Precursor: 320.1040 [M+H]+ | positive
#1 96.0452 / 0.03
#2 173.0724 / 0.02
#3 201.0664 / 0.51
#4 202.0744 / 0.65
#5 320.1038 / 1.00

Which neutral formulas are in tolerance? C18H13N3O3 (+3.2 ppm), C9H18N7O2PS (-4.1 ppm), C9H23FN3O2PS2 (+4.4 ppm), C15H17ClF3NO (+5.2 ppm), C13H19FNO5P (-5.5 ppm); 62 CHNOPSFCl formulas within 10 ppm
What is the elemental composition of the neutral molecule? C18H13N3O3
PRECURSOR_FORMULA: C18H14N3O3+
Give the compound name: 3-[(3-cyanophenoxy)methyl]-N-(pyridin-4-yl)furan-2-carboxamide
Structure, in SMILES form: c1ccc(C#N)cc1OCc1ccoc1C(=O)Nc1ccncc1
Instrument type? Bruker timsTOF Pro 2
Collision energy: 20 eV
CCS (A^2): 171.7
